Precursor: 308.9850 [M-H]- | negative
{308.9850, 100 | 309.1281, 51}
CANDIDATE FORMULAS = C9H9ClFN2O5P (+0.4 ppm), C13H8Cl2N2O3 (+3.5 ppm), C12H7F5S2 (+4.3 ppm); 41 CHNOPSFCl formulas within 5 ppm
FORMULA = C13H8Cl2N2O3
INSTRUMENT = Orbitrap ID-X
COLLISION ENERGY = merged NCE 20/30/60
